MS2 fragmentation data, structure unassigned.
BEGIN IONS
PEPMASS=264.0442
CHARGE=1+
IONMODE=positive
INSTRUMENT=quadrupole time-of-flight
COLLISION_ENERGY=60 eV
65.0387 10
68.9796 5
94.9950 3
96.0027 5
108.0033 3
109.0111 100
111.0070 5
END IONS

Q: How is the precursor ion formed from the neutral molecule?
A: [M+H]+
Q: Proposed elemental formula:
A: C11H9N3O3S
Q: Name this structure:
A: 3-methyl-4-{[2-(thiophen-2-yl)-1,3-oxazol-4-yl]methyl}-4,5-dihydro-1,2,4-oxadiazol-5-one
Q: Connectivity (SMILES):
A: Cc1noc(=O)n1Cc1coc(-c2cccs2)n1
